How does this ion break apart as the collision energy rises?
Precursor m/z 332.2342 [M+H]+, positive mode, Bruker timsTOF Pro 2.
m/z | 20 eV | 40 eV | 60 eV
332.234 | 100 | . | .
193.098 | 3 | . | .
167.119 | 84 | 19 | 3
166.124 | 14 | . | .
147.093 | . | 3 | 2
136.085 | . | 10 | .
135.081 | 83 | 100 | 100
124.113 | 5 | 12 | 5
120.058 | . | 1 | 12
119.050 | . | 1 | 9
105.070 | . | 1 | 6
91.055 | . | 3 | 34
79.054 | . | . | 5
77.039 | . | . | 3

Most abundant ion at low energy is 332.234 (C19H30N3O2+); at high energy it is 135.081 (C9H11O+).
1. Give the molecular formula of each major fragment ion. 167.119 C9H15N2O+, 166.124 C10H16NO+, 135.081 C9H11O+, 124.113 C8H14N+, 91.055 C7H7+
2. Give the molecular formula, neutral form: C19H29N3O2
3. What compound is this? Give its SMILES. COc1ccc(CN(C)C(=O)NC2CCN(C3CC3)CC2)cc1C
